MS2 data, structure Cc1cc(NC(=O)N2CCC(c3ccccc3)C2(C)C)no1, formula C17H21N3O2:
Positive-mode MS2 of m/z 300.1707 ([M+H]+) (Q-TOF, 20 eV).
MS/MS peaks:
mass: [99.0562,117.0707,125.0350,131.0861,142.0622,154.0619,159.1176,300.1707]
ab: [2,45,10,2,19,44,100,7]
label: ["C4H7N2O+","C9H9+","C5H5N2O2+","C10H11+","C5H8N3O2+","C6H8N3O2+","C12H15+","C17H22N3O2+"]
CCS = 171.6
